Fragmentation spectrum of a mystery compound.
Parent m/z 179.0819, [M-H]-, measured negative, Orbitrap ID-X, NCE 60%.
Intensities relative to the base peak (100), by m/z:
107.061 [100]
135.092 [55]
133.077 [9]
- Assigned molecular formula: C9H12N2O2
- Which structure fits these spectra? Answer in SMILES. O=C(O)Cc1n[nH]c2c1CCCC2
